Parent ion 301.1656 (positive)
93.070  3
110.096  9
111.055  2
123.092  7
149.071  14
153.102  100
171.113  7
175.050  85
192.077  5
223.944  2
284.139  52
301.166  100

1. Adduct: [M+H]+
2. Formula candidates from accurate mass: C16H20N4O2 (-1.0 ppm), C11H20F4N4O (+3.3 ppm), C9H17FN10O (+4.1 ppm); 15 CHNOPSFCl formulas within 5 ppm
3. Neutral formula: C16H20N4O2
4. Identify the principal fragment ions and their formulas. 284.139 C16H18N3O2+, 175.050 C9H7N2O2+, 153.102 C8H13N2O+, 149.071 C8H9N2O+, 110.096 C7H12N+
5. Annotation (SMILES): C1CCC2CN(C(=O)c3occc3-c3cnn(C)c3)CC12N
6. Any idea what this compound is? 2-[3-(1-methyl-1H-pyrazol-4-yl)furan-2-carbonyl]-octahydrocyclopenta[c]pyrrol-3a-amine
7. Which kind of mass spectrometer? Orbitrap ID-X
8. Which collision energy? 20% (normalized)
